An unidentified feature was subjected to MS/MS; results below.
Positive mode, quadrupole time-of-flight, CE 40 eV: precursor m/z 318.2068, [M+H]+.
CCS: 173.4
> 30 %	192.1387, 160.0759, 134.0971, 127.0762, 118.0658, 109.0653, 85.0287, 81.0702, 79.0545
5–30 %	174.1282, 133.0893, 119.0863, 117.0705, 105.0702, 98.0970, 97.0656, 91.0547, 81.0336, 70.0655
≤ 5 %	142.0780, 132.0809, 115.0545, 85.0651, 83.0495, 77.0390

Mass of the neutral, [M+H]+ basis: 318.2068 - 1.0073 = 317.1995 Da
13 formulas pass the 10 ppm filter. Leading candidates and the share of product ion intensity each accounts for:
C19H27NO3 +1.4 ppm, 100%
C13H28N5O2P +4.6 ppm, 83%
C12H24FN7O2 +6.2 ppm, 83%
C17H24FN5 -6.5 ppm, 72%
C15H23N7O +9.8 ppm, 81%
Chosen: C19H27NO3. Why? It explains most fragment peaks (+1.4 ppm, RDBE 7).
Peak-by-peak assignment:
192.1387 C12H18NO+, loss of C7H10O2
160.0759 C10H10NO+, loss of C9H18O2
134.0971 C9H12N+, loss of C10H16O3
127.0762 C7H11O2+, loss of C12H17NO
118.0658 C8H8N+, loss of C11H20O3
85.0287 C4H5O2+, loss of C15H23NO
81.0702 C6H9+, loss of C13H19NO3
Give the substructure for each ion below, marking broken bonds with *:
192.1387 *N1CC(c2ccccc2C)OCC1C
127.0762 *C(=O)CCC1CCCO1
Identification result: 1-[5-methyl-2-(2-methylphenyl)morpholin-4-yl]-3-(oxolan-2-yl)propan-1-one (C19H27NO3) with SMILES Cc1ccccc1C1CN(C(=O)CCC2CCCO2)C(C)CO1.
